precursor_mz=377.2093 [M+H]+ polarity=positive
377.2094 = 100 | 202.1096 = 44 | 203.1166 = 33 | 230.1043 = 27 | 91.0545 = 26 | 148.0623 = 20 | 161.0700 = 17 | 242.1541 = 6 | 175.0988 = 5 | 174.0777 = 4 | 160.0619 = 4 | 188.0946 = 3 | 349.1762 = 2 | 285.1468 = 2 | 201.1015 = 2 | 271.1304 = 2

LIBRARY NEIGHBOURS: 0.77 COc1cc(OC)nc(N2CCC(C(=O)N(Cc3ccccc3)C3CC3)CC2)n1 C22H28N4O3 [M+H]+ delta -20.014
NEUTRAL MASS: 376.2012
FORMULA: C21H24N6O
DIAGNOSTIC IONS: 91.0545 = benzyl/tropylium
SMILES: n1cnc(N2CCC(C(=O)N(Cc3ccccc3)C3CC3)CC2)c2cn[nH]c12
INSTRUMENT: Bruker timsTOF Pro 2
COLLISION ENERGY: 40 eV
CCS: 188.1
